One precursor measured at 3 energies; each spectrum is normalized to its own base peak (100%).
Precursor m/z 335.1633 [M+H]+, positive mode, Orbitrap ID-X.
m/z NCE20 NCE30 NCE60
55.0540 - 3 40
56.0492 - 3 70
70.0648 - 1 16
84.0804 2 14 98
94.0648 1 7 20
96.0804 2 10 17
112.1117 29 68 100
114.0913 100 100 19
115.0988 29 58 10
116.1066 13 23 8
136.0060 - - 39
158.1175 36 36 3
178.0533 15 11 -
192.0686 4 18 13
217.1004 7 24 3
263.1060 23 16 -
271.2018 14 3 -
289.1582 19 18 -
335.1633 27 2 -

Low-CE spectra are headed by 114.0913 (C6H12NO+); high-CE spectra are headed by 112.1117 (C7H14N+).
Fragments	289.1582 C13H25N2O3S+, 263.1060 C10H19N2O4S+, 217.1004 C9H17N2O2S+, 192.0686 C7H14NO3S+, 178.0533 C6H12NO3S+, 158.1175 C8H16NO2+, 136.0060 C3H6NO3S+, 116.1066 C6H14NO+
Formula	C14H26N2O5S
Smiles	CC1(C)CCN(S(=O)(=O)N2CCOC(C)(C)C2)C(C(=O)O)C1
